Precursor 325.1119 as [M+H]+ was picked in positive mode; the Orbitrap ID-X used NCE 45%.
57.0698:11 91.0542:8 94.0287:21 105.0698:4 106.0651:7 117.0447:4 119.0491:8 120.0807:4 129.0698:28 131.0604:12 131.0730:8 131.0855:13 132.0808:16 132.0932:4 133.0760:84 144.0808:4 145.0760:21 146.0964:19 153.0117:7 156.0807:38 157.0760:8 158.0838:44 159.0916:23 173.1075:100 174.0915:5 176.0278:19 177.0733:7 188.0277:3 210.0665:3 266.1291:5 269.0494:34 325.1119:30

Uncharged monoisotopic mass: 324.1045
Formula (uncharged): C17H16N4OS
Main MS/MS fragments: 269.0494 C13H9N4OS+, 131.0855 C10H11+, 57.0698 C4H9+
Any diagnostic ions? 57.0698 = butyl cation
Which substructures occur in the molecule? benzene ring; furan
Assigned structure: CC(C)(C)c1ccc(-c2nn3c(-c4ccco4)nnc3s2)cc1
Known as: 6-(4-tert-butylphenyl)-3-(2-furyl)[1,2,4]triazolo[3,4-b][1,3,4]thiadiazole
